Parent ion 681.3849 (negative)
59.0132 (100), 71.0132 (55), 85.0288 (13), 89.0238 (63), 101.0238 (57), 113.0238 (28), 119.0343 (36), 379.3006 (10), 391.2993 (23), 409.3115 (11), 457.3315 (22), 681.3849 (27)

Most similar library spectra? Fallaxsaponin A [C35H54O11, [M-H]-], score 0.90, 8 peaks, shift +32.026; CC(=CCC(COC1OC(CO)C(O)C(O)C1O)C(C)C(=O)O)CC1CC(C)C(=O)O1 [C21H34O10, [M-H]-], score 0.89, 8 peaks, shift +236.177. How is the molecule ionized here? [M-H]-. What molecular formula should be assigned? C36H58O12. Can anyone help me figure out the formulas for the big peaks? 101.0238 C4H5O3-; 89.0238 C3H5O3-; 59.0132 C2H3O2-. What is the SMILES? CC1(C)CCC2(C(=O)O)C(O)CC3(C)C(=CCC4C5(C)CC(O)C(OC6OC(CO)C(O)C(O)C6O)C(CO)(CO)C5CCC43C)C2C1. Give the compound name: 3-O-beta-D-Glucopyranosylplatycodigenin. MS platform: Orbitrap ID-X. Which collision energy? stepped or merged NCE 20/45/60.
